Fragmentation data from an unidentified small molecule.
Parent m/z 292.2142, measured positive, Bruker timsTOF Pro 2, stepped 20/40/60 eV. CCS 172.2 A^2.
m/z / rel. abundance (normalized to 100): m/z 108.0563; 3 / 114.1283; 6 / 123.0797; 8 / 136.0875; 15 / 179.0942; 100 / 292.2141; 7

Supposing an [M+H]+ ion, M works out to 292.2142 - 1.0073 = 291.2069 Da.
Even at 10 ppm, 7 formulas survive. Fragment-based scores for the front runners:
C12H26FN5O2 -0.4 ppm, 80%
C15H25N5O +3.5 ppm, 100%
C15H33NS2 +5.1 ppm, 80%
C14H29NO5 +8.1 ppm, 80%
The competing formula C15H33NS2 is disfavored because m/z 136.0875, explained by C15H25N5O as C7H10N3+, is not a subformula ion of it.
The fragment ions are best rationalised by C15H25N5O (delta +3.5 ppm, RDBE 6).
Here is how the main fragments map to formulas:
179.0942 C8H11N4O+, loss of C7H15N
136.0875 C7H10N3+, loss of C8H16N2O
123.0797 C8H11O+, loss of C7H15N5
114.1283 C7H16N+, loss of C8H10N4O
Substructure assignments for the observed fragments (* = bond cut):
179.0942 *C(=O)NCCc1nnc2n1CCC2
136.0875 *CCc1nnc2n1CCC2
114.1283 *N1CCCCCCC1
Output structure O=C(NCCc1nnc2n1CCC2)N1CCCCCCC1, formula C15H25N5O.
